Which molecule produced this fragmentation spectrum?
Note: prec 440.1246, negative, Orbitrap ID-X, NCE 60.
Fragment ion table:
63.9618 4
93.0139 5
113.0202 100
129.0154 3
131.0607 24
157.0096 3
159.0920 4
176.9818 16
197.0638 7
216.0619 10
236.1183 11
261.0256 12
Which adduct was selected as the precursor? [M-H]-. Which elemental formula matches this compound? C23H21F2N3O2S. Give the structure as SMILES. c1cccc(NS(=O)(=O)c2cc(F)ccc2F)c1CCc1nc2ccccc2n1CC. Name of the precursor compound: N-{2-[2-(1-ETHYL-1H-1,3-BENZODIAZOL-2-YL)ETHYL]PHENYL}-2,5-DIFLUOROBENZENE-1-SULFONAMIDE.
